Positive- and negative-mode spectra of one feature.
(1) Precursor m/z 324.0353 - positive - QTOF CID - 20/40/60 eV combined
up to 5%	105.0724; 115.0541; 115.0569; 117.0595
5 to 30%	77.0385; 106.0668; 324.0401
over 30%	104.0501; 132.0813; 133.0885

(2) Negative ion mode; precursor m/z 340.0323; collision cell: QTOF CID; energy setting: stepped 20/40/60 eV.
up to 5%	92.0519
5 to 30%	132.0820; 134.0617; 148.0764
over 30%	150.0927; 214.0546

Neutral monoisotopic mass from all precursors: 341.0386 from 324.0353 as [M+H-H2O]+, 341.0396 from 340.0323 as [M-H]-.
Question: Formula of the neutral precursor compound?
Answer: C14H15NO5S2
Question: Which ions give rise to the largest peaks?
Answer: from the [M+H-H2O]+ precursor, 133.0885 C9H11N+, 132.0813 C9H10N+, 106.0668 C7H8N+, 104.0501 C7H6N+, 77.0385 C6H5+
Question: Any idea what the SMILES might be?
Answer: CC(O)CN(c1ccccc1)S(=O)(=O)c1cc(C(=O)O)cs1
